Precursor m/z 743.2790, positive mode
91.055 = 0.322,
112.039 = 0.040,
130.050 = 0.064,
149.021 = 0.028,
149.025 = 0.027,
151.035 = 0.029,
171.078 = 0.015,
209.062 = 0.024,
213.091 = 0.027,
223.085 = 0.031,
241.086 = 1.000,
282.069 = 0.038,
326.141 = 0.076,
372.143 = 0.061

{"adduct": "[2M+H]+", "formula": "C20H21NO6", "fragments": "372.143 C20H22NO6+, 326.141 C19H20NO4+, 241.086 C15H13O3+, 130.050 C5H8NO3+, 91.055 C7H7+", "smiles": "COc1cc(C(=O)N2CCOC(C(=O)O)C2)ccc1OCc1ccccc1", "instrument": "Bruker timsTOF Pro 2", "collision_energy": "60 eV", "ccs": "256.8"}
